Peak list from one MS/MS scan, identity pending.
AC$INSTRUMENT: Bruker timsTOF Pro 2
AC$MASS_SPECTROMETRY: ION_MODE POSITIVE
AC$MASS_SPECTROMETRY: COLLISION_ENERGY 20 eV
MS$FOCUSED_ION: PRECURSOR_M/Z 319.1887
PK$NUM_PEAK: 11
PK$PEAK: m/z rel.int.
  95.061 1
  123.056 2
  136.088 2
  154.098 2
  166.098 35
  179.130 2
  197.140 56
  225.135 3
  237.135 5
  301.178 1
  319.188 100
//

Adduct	[M+H]+
Neutral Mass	318.1804
Precursor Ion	C15H23N6O2+
Fragments	237.135 C11H17N4O2+; 197.140 C9H17N4O+; 166.098 C8H12N3O+
Formula	C15H22N6O2
Groups	amide; pyrazole
Smiles	Cc1n[nH]c(C2CCOC2CN(C)C(=O)Cn2nccc2C)n1
